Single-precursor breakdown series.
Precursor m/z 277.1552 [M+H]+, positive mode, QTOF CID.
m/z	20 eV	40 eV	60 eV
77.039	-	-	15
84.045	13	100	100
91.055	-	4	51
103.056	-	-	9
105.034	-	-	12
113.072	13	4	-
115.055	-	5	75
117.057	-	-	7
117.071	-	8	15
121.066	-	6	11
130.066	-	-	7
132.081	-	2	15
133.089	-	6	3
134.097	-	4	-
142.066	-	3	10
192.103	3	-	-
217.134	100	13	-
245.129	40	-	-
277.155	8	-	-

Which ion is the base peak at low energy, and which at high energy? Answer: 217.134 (C13H17N2O+) and 84.045 (C4H6NO+), respectively.
What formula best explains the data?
C15H20N2O3
What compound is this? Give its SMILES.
COC(=O)C(C)(CNC(=O)N1CCC1)c1ccccc1
